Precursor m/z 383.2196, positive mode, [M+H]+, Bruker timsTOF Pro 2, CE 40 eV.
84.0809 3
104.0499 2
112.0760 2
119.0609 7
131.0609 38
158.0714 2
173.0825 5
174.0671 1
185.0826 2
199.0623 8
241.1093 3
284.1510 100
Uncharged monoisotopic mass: 382.2117
Which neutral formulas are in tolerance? C20H26N6O2 (+1.6 ppm), C15H26F4N6O (+5.0 ppm), C13H31FN8S2 (+6.8 ppm), C18H25F3N6 (+8.0 ppm); 54 CHNOPSFCl formulas within 10 ppm
Which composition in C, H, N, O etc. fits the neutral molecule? C20H26N6O2
Major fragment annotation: 284.1510 C15H18N5O+, 199.0623 C10H7N4O+, 173.0825 C9H9N4+, 131.0609 C8H7N2+, 119.0609 C7H7N2+
Anything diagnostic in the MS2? 84.0809 = tetrahydropyridinium (piperidine type)
SMILES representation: CC(C)CNC(=O)N1CCCC(c2nc(Cn3cnc4ccccc43)no2)C1
